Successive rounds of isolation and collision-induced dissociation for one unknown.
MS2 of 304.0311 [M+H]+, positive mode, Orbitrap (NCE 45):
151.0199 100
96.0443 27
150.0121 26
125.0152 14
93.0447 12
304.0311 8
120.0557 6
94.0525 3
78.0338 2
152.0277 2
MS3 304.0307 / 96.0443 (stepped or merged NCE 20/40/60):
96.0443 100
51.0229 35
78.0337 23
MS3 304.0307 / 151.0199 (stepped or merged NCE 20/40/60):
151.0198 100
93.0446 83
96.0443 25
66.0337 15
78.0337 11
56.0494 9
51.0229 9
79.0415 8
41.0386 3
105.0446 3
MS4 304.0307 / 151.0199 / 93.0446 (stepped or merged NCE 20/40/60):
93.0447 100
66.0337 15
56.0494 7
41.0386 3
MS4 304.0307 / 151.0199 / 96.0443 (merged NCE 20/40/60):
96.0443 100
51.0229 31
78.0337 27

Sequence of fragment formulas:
C14H11ClN3OS+, minus C8H6ClO gives C6H5N3S+
Question: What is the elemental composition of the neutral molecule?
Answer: C14H10ClN3OS
Question: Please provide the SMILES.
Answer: c1cc(Cl)ccc1C(=O)CSc1nnc2ccccn12
